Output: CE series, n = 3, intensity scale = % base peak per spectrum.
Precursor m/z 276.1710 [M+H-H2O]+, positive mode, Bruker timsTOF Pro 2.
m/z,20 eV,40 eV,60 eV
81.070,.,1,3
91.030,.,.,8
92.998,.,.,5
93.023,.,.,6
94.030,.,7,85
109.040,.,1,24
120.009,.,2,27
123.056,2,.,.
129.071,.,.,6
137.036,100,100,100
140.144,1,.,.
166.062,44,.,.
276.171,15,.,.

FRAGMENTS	166.062 C7H8N3O2+; 137.036 C6H5N2O2+; 120.009 C6H2NO2+; 109.040 C5H5N2O+; 94.030 C5H4NO+
FORMULA	C15H23N3O3
SMILES	CC(C)(CNC(=O)c1cc(C(N)=O)c[nH]1)C1(O)CCCC1
NAME	N2-[2-(1-hydroxycyclopentyl)-2-methylpropyl]-1H-pyrrole-2,4-dicarboxamide
